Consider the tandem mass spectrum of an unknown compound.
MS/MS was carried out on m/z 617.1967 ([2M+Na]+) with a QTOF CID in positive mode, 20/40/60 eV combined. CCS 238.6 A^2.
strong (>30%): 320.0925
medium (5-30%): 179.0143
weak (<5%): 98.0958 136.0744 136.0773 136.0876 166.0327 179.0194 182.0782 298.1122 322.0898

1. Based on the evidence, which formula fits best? C14H19NO4S
2. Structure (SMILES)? N(CC(=O)O)(C(=O)Cc1ccc(C)s1)C1CCOCC1
